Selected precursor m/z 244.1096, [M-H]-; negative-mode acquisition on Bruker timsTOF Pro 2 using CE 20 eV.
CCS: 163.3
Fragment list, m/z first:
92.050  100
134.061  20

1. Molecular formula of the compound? C13H15N3O2
2. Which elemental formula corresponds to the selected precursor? C13H14N3O2-
3. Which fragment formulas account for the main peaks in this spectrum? 134.061 C8H8NO-, 92.050 C6H6N-
4. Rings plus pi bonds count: 8
5. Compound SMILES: Cc1noc(CCCC(=O)Nc2ccccc2)n1
